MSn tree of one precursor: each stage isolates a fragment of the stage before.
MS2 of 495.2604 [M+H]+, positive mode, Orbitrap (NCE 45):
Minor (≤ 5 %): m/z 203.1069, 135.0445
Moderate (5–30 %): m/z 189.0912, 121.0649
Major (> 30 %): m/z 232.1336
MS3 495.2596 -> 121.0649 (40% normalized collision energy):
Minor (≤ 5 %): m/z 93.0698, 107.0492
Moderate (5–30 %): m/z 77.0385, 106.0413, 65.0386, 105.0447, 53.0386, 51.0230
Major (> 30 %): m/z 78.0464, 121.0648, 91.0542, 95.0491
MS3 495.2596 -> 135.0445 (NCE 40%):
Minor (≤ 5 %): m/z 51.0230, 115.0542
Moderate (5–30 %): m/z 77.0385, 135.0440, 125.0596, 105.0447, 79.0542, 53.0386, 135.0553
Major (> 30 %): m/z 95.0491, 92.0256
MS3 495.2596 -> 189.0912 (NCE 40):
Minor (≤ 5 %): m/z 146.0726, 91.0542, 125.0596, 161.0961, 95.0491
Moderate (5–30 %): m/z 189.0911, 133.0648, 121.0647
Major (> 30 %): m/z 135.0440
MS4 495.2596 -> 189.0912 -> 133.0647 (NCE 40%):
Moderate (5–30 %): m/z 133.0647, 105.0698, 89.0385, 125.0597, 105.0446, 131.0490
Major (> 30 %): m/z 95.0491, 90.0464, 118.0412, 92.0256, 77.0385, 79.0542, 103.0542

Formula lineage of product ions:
C27H35N4O5+ -(C19H26N4O4)-> C8H9O+
C27H35N4O5+ -(C19H28N4O3)-> C8H7O2+
C27H35N4O5+ -(C15H22N4O3)-> C12H13O2+ -(C3H4O)-> C9H9O+
Q: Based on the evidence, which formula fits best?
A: C27H34N4O5
Q: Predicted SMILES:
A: COc1ccc(C(=O)C2CCN(CC(=O)N(Cc3nc4c(c(=O)[nH]3)COCC4)CC3CC3)CC2)cc1
Q: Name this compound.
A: NVP-TNKS656
